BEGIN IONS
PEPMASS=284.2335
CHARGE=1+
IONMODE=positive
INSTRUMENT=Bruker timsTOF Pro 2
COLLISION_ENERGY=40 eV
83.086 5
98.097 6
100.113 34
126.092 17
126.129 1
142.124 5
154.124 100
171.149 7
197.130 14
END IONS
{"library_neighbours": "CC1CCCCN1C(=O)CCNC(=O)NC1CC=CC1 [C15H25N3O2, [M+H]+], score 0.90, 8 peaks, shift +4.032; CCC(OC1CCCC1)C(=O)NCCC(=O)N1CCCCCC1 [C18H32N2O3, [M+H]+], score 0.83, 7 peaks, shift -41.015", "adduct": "[M+H]+", "formula": "C15H29N3O2", "fragments": "197.130 C10H17N2O2+, 171.149 C9H19N2O+, 154.124 C9H16NO+, 142.124 C8H16NO+, 126.092 C7H12NO+, 100.113 C6H14N+, 98.097 C6H12N+, 83.086 C6H11+", "smiles": "CC(C)C(C)NC(=O)NCCC(=O)N1CCCCCC1"}
